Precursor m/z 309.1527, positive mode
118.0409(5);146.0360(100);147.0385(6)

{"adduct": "[M+H]+", "neutral_mass": "308.1449", "formula": "C15H18F2N4O", "rdbe": "8", "smiles": "CC(NC(=O)c1cnn2cccnc12)C1CCC(F)(F)CC1", "instrument": "Bruker timsTOF Pro 2", "collision_energy": "40 eV", "ccs": "171.8"}
